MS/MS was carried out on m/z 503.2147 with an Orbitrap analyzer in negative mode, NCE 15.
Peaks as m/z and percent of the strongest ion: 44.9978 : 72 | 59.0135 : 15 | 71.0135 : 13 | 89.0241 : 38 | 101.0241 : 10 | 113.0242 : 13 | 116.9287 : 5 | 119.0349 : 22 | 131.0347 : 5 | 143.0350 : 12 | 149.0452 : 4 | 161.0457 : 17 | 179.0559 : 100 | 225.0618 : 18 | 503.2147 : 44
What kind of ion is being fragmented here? [M+HCOO]-
Which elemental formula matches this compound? C22H34O10
Diagnostic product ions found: 113.0242 = hexuronic-acid or hexose ring fragment, 59.0135 = acetate or sugar cross-ring ion
Degree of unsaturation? 6
What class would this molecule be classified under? Lipids and lipid-like molecules / Prenol lipids
Molecular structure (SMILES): C=C(C(=O)OC)C1CCC2(C)C(OC3OC(CO)C(O)C(O)C3O)CC(=O)C(C)C2C1O
